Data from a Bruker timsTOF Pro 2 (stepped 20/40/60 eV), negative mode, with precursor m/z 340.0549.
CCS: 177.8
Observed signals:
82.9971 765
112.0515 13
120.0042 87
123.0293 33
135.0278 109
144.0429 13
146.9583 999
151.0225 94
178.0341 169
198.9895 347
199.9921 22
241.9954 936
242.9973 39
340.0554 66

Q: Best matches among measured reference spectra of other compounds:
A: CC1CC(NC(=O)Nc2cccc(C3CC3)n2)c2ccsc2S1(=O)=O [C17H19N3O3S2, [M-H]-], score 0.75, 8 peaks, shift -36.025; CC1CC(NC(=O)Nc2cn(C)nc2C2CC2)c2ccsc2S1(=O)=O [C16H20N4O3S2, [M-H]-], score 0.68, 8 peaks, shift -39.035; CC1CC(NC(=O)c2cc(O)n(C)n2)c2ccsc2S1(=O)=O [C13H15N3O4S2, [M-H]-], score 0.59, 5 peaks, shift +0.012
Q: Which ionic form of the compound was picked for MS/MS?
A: [M-H]-
Q: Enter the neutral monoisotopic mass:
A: 341.0616
Q: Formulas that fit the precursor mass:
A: C10H9F2N9OS (+0.9 ppm), C12H15N5O3S2 (+1.6 ppm), C14H16ClF4NS (-1.9 ppm), C19H16ClNOS (-5.7 ppm); 104 CHNOPSFCl formulas within 10 ppm
Q: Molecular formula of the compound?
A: C12H15N5O3S2
Q: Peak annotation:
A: 241.9954 C9H8NO3S2-; 146.9583 C4H3O2S2-; 82.9971 C4H3S-
Q: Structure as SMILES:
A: Cn1cc(NC(=O)NC2CC(C)S(=O)(=O)c3sccc32)nn1
